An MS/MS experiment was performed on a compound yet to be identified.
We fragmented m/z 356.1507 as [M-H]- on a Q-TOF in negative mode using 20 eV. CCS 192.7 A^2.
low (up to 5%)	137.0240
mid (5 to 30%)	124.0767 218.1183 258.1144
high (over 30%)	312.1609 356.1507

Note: [M-H]- assumed; M = 356.1507 + 1.0073 = 357.1580 Da.
For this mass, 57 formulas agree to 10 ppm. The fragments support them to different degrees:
C13H23N7O3S -0.9 ppm, 100%
C20H23NO5 +1.0 ppm, 100%
C17H24FNO6 -2.2 ppm, 100%
C14H24N5O4P +3.9 ppm, 100%
C13H20FN7O4 +5.3 ppm, 100%
Result: C20H23NO5 (+1.0 ppm, RDBE 10). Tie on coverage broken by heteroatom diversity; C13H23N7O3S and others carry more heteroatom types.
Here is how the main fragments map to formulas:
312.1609 C19H22NO3-, loss of carbon dioxide (CO2)
258.1144 C15H16NO3-, loss of C5H6O2
218.1183 C13H16NO2-, loss of C7H6O3
137.0240 C7H5O3-, loss of C13H17NO2
124.0767 C7H10NO-, loss of C13H12O4
Fragment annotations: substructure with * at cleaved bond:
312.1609 *c1cc(CN(C)C(=O)C2CCCOC2c2ccccc2)oc1C
218.1183 *N(C)C(=O)C1CCCOC1c1ccccc1
137.0240 *Cc1cc(C(=O)O)c(C)o1
124.0767 *c1cc(CN(*)C)oc1C
Assigned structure Cc1oc(CN(C)C(=O)C2CCCOC2c2ccccc2)cc1C(=O)O; molecular formula C20H23NO5.
